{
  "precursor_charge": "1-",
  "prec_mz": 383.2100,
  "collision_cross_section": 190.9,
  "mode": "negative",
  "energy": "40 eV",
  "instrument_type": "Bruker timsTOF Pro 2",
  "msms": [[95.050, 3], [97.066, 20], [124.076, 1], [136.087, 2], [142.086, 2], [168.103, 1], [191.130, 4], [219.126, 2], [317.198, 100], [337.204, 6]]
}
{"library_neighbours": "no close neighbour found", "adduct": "[M+HCOO]-", "candidate_formulas": "C17H27FN4O2 (0.0 ppm), C16H34O5S (-2.7 ppm), C14H31FN4O2S (-10.0 ppm); 24 CHNOPSFCl formulas within 10 ppm", "formula": "C17H27FN4O2", "fragments": "337.204 C17H26FN4O2-, 317.198 C17H25N4O2-, 191.130 C10H15N4-, 97.066 C6H9O-, 95.050 C6H7O-", "neutral_losses": "CH2O2 (formic acid from the adduct) to 337.204", "smiles": "C1CCCCC1(O)C(=O)NCC1CC(F)CN1Cc1nccn1C"}
